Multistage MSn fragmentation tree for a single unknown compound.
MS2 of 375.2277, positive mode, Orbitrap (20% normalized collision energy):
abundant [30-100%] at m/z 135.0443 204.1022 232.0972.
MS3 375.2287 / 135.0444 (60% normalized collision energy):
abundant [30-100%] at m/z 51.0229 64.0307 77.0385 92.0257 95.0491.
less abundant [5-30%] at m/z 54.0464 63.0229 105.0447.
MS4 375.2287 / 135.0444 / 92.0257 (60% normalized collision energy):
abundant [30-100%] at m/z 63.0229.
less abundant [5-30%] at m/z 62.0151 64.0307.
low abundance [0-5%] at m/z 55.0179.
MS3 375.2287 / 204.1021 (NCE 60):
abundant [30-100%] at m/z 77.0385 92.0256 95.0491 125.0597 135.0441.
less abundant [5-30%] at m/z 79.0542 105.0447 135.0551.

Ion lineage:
C21H31N2O4+, minus C13H24N2O2 gives C8H7O2+, minus C2H3O gives C6H4O+
C21H31N2O4+, minus C9H17NO2 gives C12H14NO2+
Q: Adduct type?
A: [M+H]+
Q: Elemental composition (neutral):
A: C21H30N2O4
Q: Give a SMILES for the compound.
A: COc1ccc(C(=O)N2CCCC2C(=O)NCC2CCOC2C(C)C)cc1
